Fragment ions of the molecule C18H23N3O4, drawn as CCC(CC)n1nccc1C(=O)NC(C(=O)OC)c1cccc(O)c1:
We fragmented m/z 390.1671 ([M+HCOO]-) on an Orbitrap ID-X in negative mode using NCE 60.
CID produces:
over 30%: 118.029
5 to 30%: 44.998, 67.030, 107.061, 120.045, 171.056, 197.059, 198.067
